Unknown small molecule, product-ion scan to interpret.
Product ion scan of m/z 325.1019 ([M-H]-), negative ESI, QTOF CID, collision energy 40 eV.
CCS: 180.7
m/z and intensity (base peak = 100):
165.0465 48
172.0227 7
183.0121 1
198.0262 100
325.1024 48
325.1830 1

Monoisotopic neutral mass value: 326.1089
Proposed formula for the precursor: C18H17N2O2S-
Q: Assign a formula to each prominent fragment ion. 198.0262 C11H6N2S-; 172.0227 C10H6NS-
m/z 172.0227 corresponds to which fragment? C10H6NS-
Loss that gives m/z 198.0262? C7H11O2
MolecularFormula: C18H18N2O2S
Hydrogen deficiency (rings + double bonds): 11
Functional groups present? amide; nitrile; benzene ring; thiophene
Candidate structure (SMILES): CC1CC(C)C(C(=O)Nc2sc(-c3ccccc3)cc2C#N)O1
Best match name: N-(3-cyano-5-phenylthiophen-2-yl)-3,5-dimethyloxolane-2-carboxamide
